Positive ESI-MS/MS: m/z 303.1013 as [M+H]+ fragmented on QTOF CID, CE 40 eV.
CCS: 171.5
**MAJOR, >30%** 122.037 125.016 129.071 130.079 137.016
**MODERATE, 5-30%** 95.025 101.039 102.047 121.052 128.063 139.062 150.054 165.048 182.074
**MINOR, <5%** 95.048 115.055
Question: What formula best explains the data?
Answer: C15H15ClN4O
Question: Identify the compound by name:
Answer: 4-amino-N-{[1-(4-chlorophenyl)cyclopropyl]methyl}pyrimidine-5-carboxamide
Question: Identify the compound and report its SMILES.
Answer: Nc1ncncc1C(=O)NCC1(c2ccc(Cl)cc2)CC1
